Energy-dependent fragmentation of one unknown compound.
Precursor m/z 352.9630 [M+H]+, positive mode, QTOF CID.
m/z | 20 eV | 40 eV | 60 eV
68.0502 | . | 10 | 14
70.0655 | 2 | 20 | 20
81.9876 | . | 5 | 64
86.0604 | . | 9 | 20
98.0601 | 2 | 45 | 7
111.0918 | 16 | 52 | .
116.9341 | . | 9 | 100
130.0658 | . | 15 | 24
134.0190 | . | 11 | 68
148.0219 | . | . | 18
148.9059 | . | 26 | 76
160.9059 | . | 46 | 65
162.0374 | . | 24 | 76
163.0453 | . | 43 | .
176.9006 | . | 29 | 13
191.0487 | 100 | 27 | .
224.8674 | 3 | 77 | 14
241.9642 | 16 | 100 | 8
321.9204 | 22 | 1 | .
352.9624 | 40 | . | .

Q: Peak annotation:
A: 321.9204 C9H9BrNO3S2+; 224.8674 C4H2BrO2S2+; 191.0487 C6H11N2O3S+; 160.9059 C4H2BrS+; 111.0918 C6H11N2+; 98.0601 C5H8NO+; 86.0604 C4H8NO+; 81.9876 C4H2S+
Q: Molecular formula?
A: C10H13BrN2O3S2
Q: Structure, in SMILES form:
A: CNC(=O)C1CCN(S(=O)(=O)c2ccc(Br)s2)C1
Q: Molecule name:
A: 1-[(5-bromothiophen-2-yl)sulfonyl]-N-methylpyrrolidine-3-carboxamide
